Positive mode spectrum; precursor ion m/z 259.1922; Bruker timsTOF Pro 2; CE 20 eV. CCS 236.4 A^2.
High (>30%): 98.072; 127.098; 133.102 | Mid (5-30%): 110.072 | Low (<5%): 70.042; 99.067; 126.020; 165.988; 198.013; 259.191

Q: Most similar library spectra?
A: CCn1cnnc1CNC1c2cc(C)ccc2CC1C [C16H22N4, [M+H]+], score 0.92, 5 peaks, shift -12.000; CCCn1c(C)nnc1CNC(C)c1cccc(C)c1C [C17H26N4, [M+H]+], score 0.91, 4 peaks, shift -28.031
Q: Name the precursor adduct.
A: [M+H]+
Q: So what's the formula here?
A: C15H22N4
Q: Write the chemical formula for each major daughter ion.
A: 133.102 C10H13+; 127.098 C5H11N4+; 110.072 C5H8N3+; 98.072 C4H8N3+; 70.042 C2H4N3+
Q: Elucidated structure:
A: CCn1cnnc1CNC(C)c1ccc(C)c(C)c1
